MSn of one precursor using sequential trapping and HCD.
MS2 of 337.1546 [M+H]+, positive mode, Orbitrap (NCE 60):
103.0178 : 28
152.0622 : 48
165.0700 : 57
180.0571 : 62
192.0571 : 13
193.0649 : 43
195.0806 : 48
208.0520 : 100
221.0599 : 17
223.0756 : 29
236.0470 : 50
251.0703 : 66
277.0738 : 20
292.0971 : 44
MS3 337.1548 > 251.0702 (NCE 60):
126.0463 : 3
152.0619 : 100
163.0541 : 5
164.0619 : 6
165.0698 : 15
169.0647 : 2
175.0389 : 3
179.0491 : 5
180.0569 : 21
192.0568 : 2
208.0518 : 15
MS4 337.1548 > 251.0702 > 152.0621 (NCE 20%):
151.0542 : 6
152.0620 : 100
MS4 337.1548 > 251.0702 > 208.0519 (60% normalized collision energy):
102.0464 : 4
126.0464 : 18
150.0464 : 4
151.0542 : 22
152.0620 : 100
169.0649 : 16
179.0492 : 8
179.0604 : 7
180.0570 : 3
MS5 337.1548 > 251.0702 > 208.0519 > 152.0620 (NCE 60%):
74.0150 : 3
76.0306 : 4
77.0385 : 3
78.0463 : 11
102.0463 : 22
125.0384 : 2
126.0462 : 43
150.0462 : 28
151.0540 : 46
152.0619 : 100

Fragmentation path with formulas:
C20H21N2O3+ -(C4H10N2)-> C16H11O3+ -(C2H3O)-> C14H8O2+ -(C2O2)-> C12H8+
Formula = C20H20N2O3
Smiles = COc1ccc2occ(C(=O)c3ccc(N=C(C)N(C)C)cc3)c2c1
